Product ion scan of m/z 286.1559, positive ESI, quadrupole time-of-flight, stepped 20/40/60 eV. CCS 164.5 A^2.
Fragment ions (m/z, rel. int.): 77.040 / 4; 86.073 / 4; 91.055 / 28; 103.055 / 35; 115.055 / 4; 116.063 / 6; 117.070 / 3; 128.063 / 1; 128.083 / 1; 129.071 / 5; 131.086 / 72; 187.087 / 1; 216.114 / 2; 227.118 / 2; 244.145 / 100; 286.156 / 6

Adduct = [M+H]+
Neutral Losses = C2H2O (ketene) to 244.145
Formula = C16H19N3O2
Groups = amide; benzene ring
Smiles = CC(=O)NCCc1noc(C2(c3ccccc3)CCC2)n1
Name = N-{2-[5-(1-phenylcyclobutyl)-1,2,4-oxadiazol-3-yl]ethyl}acetamide
